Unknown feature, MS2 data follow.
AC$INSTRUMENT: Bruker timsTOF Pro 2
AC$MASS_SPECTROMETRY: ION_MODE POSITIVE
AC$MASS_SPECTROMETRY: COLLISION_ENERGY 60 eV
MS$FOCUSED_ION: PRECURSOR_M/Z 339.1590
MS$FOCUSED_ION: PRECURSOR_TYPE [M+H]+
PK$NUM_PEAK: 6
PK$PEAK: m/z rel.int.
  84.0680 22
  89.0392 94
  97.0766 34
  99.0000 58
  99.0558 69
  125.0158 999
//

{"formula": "C16H23ClN4O2", "smiles": "c1(CN2CCN(CCC(=O)NC(=O)NC)CC2)ccccc1Cl"}
